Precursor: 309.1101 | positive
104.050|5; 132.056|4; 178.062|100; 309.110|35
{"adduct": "[M+H]+", "candidate_formulas": "C8H18F2N2O8 (-1.0 ppm), C9H18Cl2N8 (-1.1 ppm), C15H12N6O2 (+2.1 ppm), C14H25ClOS2 (-2.3 ppm), C9H20ClF3N4S (-6.8 ppm); 56 CHNOPSFCl formulas within 10 ppm", "formula": "C15H12N6O2", "fragments": "178.062 C8H8N3O2+, 132.056 C7H6N3+", "smiles": "Cn1cnc2cc(C(=O)OCc3ccc4[nH]nnc4c3)cnc21", "instrument": "Bruker timsTOF Pro 2", "collision_energy": "20 eV", "ccs": "183.3"}
